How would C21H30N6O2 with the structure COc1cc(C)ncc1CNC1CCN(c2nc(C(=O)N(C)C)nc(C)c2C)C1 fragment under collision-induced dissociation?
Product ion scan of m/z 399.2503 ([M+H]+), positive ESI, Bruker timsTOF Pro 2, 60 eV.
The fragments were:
LARGE (30-100%): 77.0385, 79.0542, 106.0653. MEDIUM (5-30%): 136.0762, 163.0984. SMALL (0-5%): 134.0716, 146.0712, 174.1028, 191.1301.
